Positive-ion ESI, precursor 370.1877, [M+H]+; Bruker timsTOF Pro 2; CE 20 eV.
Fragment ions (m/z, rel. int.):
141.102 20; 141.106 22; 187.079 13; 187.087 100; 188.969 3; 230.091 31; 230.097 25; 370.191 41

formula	C19H23N5O3
smiles	COc1ccc(-n2ccc(CNC(=O)N3CCC4(CNC(=O)C4)C3)n2)cc1
